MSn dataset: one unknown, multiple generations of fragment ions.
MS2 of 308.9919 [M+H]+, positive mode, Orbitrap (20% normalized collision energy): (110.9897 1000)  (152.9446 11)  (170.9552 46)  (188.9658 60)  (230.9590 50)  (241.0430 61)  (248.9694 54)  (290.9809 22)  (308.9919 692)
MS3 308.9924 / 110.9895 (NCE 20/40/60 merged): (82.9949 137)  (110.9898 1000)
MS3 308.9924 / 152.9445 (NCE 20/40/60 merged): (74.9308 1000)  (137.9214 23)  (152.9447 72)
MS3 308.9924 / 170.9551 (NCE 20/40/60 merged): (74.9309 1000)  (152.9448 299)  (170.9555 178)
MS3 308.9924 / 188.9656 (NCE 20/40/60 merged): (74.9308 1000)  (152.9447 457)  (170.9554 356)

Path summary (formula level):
C13H10ClN2OS2+, minus C8H7ClN2S gives C5H3OS+
formula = C13H9ClN2OS2
smiles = N(C(=O)c1cccs1)c1nc2cc(Cl)c(C)cc2s1
